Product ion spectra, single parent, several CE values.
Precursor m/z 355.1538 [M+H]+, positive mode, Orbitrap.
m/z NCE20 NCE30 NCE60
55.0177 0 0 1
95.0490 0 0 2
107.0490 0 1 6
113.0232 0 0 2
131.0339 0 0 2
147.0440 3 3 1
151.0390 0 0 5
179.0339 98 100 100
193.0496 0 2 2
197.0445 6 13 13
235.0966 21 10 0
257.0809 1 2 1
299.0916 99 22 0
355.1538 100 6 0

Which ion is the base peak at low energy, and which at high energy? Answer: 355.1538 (C21H23O5+) and 179.0339 (C9H7O4+), respectively.
- Determine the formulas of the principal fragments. 299.0916 C17H15O5+; 235.0966 C13H15O4+; 179.0339 C9H7O4+
- So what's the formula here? C21H22O5
- Best-matching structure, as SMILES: Oc1cc(OC)c2c(c1CC=C(C)C)OC(c1ccc(O)cc1)CC2=O
- What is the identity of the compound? Isoxanthohumol(Sophora)
- Top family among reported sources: Cannabaceae
